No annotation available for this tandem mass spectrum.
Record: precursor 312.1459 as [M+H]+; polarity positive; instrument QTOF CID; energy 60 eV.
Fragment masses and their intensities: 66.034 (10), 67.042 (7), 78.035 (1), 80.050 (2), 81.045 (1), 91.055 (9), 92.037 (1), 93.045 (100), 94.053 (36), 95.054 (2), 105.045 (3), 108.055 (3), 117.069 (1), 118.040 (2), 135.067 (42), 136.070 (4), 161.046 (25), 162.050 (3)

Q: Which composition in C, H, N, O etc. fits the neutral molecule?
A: C16H17N5O2
Q: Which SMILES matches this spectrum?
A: O=C(Nc1nnc2ccccn12)NC(CO)Cc1ccccc1
